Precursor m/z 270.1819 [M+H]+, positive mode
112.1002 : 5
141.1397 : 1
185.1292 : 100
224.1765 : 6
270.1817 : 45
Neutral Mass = 269.1739
Formula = C13H23N3O3
Precursor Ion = C13H24N3O3+
Fragments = 224.1765 C12H22N3O+; 185.1292 C9H17N2O2+; 112.1002 C6H12N2+
Neutral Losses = CH2O2 (formic acid (or H2O + CO)) to 224.1765
Rdbe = 4
Groups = carboxylic acid; amide; tertiary amine; piperazine
Name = 2-{4-[1-(cyclopropylcarbamoyl)ethyl]piperazin-1-yl}propanoic acid
Smiles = CC(C(=O)O)N1CCN(C(C)C(=O)NC2CC2)CC1
Instrument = Bruker timsTOF Pro 2
Collision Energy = 20 eV
Ccs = 165.1
